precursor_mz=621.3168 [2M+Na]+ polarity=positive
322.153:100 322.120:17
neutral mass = 299.1634
formula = C17H21N3O2
fragments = 322.153 C17H21N3NaO2+
instrument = Bruker timsTOF Pro 2
collision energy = 40 eV
ccs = 281.3
